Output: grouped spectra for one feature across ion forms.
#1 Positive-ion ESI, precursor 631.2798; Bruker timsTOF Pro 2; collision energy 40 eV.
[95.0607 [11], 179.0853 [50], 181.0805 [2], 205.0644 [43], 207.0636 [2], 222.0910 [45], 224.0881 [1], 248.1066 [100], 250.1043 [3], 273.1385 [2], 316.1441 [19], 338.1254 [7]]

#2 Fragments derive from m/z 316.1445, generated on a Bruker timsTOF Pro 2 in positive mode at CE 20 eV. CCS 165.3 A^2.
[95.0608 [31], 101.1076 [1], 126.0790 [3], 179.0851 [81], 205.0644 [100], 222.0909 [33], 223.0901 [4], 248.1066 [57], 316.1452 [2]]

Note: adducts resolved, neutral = 315.1363 from 631.2798 as [2M+H]+, 315.1372 from 316.1445 as [M+H]+.
Question: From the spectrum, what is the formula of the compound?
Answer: C12H21N5O3S
Question: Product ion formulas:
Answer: from the [M+H]+ precursor, 248.1066 C9H18N3O3S+, 222.0909 C7H16N3O3S+, 205.0644 C7H13N2O3S+, 179.0851 C6H15N2O2S+, 95.0608 C5H7N2+
Question: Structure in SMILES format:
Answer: CC(NC(=O)N1CCCN(S(C)(=O)=O)CC1)c1cn[nH]c1
